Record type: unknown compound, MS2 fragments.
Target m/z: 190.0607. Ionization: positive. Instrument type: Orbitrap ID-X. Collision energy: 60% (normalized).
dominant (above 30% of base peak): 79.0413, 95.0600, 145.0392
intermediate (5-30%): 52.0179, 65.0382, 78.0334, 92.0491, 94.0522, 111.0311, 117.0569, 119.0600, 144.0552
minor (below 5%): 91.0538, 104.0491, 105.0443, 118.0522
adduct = [M+H]+
neutral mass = 189.0538
precursor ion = C9H8N3O2+
fragments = 144.0552 C8H6N3+, 79.0413 C5H5N+, 78.0334 C5H4N+, 52.0179 C3H2N+
neutral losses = CH2O2 (formic acid (or H2O + CO)) to 144.0552
formula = C9H7N3O2
groups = carboxylic acid; pyridine; pyrazole
smiles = O=C(O)c1cnn(-c2ccncc2)c1
